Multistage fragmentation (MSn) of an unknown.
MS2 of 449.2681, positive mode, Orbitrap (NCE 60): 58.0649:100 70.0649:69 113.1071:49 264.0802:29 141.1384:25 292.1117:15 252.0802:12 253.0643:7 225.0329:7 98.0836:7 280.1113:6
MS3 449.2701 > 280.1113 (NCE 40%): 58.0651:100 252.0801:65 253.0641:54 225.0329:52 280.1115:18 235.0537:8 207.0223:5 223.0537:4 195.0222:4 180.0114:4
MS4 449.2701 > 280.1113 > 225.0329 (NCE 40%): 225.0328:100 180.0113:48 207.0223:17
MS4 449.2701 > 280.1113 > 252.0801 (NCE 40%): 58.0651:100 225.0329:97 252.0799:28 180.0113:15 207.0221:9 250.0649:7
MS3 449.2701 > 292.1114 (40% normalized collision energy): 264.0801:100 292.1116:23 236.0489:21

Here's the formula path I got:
C22H37N6O2S+ -(C9H19N3)-> C13H18N3O2S+ -(C2H4)-> C11H14N3O2S+
C22H37N6O2S+ -(C8H19N3)-> C14H18N3O2S+
{"adduct": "[M+H]+", "formula": "C22H36N6O2S", "smiles": "C(C)OC(=O)c1sc2nc(CN(C)C)nc(N(C)CCCN3CCN(C)CC3)c2c1C"}
